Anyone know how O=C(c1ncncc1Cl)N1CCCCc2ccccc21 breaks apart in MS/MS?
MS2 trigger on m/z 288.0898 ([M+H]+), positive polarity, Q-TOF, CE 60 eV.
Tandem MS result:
INTERMEDIATE, 5-30%: 117.058 [C8H7N+] 91.054 [C7H7+] 131.073 [C9H9N+] 130.066 [C9H8N+] 132.045 [C8H6NO+] 104.050 [C7H6N+] 112.990 [C4H2ClN2+] | DOMINANT, >30%: 118.065 [C8H8N+] 132.081 [C9H10N+] 146.097 [C10H12N+] 85.979
